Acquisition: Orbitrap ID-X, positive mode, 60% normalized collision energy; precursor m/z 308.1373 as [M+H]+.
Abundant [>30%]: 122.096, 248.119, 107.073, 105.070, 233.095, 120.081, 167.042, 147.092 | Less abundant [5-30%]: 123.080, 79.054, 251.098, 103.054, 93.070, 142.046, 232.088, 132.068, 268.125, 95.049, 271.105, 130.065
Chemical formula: C16H16F3N3
Which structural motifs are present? aniline nitrogen, guanidine, benzene ring, trifluoromethyl
Substance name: 1A-116
SMILES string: Cc1cc(C)cc(NC(N)=Nc2ccccc2C(F)(F)F)c1
